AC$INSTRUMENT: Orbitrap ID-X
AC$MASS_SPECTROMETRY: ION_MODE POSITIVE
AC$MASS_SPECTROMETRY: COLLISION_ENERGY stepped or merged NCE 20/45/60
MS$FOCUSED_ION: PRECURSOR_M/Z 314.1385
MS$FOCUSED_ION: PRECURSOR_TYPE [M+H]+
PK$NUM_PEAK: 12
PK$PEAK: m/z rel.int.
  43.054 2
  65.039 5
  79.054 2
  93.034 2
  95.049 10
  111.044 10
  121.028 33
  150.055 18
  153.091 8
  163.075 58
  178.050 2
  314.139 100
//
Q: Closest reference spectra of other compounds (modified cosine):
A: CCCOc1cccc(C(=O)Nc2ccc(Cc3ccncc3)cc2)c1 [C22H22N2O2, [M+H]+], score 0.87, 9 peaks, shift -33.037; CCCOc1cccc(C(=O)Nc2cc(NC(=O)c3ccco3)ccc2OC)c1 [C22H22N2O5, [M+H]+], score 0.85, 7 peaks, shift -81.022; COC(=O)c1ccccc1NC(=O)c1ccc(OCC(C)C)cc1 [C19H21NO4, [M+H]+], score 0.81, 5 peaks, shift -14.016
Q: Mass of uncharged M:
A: 313.1314
Q: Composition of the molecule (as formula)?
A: C18H19NO4
Q: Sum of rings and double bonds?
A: 10
Q: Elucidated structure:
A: CCCOc1cccc(C(=O)Nc2ccc3c(c2)OCCO3)c1
